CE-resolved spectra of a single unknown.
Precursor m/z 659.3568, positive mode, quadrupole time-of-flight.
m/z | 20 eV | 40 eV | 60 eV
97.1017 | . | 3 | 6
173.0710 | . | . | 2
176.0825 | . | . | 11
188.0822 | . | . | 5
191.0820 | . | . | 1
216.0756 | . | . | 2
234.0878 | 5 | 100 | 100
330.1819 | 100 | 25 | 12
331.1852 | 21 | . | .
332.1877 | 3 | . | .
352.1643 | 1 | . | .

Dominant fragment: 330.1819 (C18H24N3O3+) at low energy, 234.0878 (C11H12N3O3+) at high energy.
{"adduct": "[2M+H]+", "formula": "C18H23N3O3", "smiles": "c1ccc(-c2nnc(C)o2)cc1NC(=O)COC1CCCC(C)C1"}
